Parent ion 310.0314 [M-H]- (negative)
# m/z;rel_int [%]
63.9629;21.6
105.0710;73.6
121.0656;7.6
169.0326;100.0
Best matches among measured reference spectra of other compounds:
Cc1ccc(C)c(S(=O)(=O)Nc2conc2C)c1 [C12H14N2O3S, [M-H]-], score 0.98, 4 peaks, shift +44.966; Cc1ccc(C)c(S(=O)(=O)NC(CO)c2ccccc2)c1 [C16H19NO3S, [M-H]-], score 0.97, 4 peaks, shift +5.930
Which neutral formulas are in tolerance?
C14H14ClNO3S (+1.2 ppm), C20H6FNO2 (+1.3 ppm), C9H14NO9P (-6.2 ppm), C11H18ClNO3S2 (-9.6 ppm); 75 CHNOPSFCl formulas within 10 ppm
What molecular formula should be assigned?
C14H14ClNO3S
Major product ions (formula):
169.0326 C8H9O2S-, 105.0710 C8H9-, 63.9629 O2S-
Predicted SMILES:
Cc1ccc(C)c(S(=O)(=O)Nc2cc(Cl)ccc2O)c1
Instrument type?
Bruker timsTOF Pro 2
CE:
40 eV
Collision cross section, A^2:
164.6
